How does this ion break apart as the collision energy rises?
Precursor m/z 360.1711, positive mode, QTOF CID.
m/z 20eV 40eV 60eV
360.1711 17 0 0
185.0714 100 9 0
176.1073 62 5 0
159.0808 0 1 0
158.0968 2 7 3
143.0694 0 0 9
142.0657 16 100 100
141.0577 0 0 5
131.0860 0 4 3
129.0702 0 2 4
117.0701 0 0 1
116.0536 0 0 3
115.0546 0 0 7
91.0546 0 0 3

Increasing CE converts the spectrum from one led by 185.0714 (C11H9N2O+) to one led by 142.0657 (C10H8N+).
ADDUCT	[M+H]+
FRAGMENTS	185.0714 C11H9N2O+, 176.1073 C11H14NO+, 142.0657 C10H8N+
FORMULA	C22H21N3O2
SMILES	O1Cc2ccccc2C12CCN(C(=O)NCc1cccc3cccnc13)C2
NAME	N-[(quinolin-8-yl)methyl]-3H-spiro[2-benzofuran-1,3'-pyrrolidine]-1'-carboxamide
